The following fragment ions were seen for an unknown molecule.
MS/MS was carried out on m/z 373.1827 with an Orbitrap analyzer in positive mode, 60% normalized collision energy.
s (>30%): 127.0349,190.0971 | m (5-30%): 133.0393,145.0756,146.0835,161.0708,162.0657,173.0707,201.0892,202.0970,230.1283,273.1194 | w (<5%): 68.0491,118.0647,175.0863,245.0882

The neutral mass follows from [M+H]+ as 373.1827 - 1.0073 = 372.1754 Da.
Taking C20H22F2N4O from the 35 candidates at 5 ppm (-2.0 ppm error, RDBE 11).
Fragments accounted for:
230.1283 C13H16N3O+, loss of C7H7F2N
201.0892 C11H11N3O+, loss of C9H12F2N
190.0971 C10H12N3O+, loss of C10H11F2N
173.0707 C10H9N2O+, loss of C10H14F2N2
162.0657 C8H8N3O+, loss of C12H15F2N
146.0835 C9H10N2+, loss of C11H13F2N2O
145.0756 C9H9N2+, loss of C11H14F2N2O
133.0393 C7H5N2O+, loss of C13H18F2N2
127.0349 C7H5F2+, loss of C13H18N4O
Record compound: N-CYCLOPROPYL-6-(3-{[(3,4-DIFLUOROPHENYL)METHYL]AMINO}PYRROLIDIN-1-YL)PYRIDINE-3-CARBOXAMIDE [C20H22F2N4O] O=C(NC1CC1)c1ccc(N2CCC(NCc3ccc(F)c(F)c3)C2)nc1
